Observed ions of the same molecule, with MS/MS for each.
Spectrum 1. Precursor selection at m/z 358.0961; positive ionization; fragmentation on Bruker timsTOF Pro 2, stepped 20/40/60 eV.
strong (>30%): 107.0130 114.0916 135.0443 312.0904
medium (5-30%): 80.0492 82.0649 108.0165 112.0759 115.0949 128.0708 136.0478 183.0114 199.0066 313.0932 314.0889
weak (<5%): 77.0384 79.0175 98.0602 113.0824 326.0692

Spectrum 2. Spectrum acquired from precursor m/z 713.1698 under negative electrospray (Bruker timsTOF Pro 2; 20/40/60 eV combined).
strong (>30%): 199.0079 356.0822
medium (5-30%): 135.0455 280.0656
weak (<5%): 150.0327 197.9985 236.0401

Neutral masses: 357.0888 from 358.0961 as [M+H]+, 357.0885 from 713.1698 as [2M-H]-.
- Give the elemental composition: C15H19NO7S
- Key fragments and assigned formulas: from the [M+H]+ precursor, 312.0904 C14H18NO5S+, 135.0443 C8H7O2+, 114.0916 C6H12NO+, 107.0130 C6H3O2+, 82.0649 C5H8N+
- SMILES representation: COCC1(C(=O)O)CCCN1S(=O)(=O)c1cccc2c1OCCO2
- Name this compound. 1-(2,3-dihydro-1,4-benzodioxine-5-sulfonyl)-2-(methoxymethyl)pyrrolidine-2-carboxylic acid
